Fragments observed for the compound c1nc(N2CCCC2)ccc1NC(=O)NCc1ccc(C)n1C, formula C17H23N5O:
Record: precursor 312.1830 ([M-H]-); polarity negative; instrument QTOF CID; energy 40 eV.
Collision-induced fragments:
masses: [107.0487, 133.0640, 162.1056]
heights: [0.36, 0.51, 1.00]
Collision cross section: 189.9
